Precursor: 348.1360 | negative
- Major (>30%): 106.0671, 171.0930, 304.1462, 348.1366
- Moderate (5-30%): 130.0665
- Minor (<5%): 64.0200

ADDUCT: [M-H]-
FORMULA: C20H19N3O3
PRECURSOR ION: C20H18N3O3-
NEUTRAL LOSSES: CO2 (carbon dioxide) to 304.1462
SMILES: Cc1cccc(-n2ncc(C(=O)Nc3cccc(C(=O)O)c3C)c2C)c1
NAME: 2-methyl-3-[5-methyl-1-(3-methylphenyl)-1H-pyrazole-4-amido]benzoic acid
INSTRUMENT: Bruker timsTOF Pro 2
COLLISION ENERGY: stepped 20/40/60 eV
CCS: 186.3
